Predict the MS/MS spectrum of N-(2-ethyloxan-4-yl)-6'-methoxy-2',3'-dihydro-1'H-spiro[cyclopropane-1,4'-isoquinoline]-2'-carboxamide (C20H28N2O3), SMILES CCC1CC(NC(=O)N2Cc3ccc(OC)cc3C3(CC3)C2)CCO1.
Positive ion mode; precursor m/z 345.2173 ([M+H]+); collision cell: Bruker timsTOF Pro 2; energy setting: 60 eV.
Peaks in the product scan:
**Less abundant, 5-30%** 143.0499,130.0779,128.0625,129.0699,173.0846,145.0890,145.0648,146.0669,157.0656,173.0968,133.0652
**Abundant, >30%** 158.0735,160.0763,115.0546,188.1076,141.0707
